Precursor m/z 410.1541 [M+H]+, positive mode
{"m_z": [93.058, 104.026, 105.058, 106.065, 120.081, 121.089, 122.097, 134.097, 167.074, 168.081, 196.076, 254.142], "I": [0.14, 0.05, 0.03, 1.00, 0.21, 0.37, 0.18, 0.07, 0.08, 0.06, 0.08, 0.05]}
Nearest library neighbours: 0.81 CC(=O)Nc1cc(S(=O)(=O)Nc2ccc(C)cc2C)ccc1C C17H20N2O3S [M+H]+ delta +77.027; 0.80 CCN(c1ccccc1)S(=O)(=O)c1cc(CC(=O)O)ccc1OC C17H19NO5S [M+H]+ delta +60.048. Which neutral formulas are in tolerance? C22H20F5NO (+0.8 ppm), C22H23N3O3S (+2.0 ppm), C14H27F4N3O2S2 (-3.1 ppm), C18H27F3NO2PS (+3.9 ppm); 149 CHNOPSFCl formulas within 10 ppm. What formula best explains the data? C22H23N3O3S. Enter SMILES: CC(C)(CNC(=O)c1ccc(S(=O)(=O)Nc2ccccc2)cc1)c1ccncc1. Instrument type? Bruker timsTOF Pro 2. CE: 60 eV. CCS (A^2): 206.2.
